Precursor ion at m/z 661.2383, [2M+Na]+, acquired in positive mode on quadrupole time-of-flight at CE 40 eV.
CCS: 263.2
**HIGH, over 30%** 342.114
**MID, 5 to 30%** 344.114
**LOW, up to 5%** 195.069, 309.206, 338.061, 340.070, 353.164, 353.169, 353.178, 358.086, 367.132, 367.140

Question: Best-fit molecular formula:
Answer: C17H21NO3S
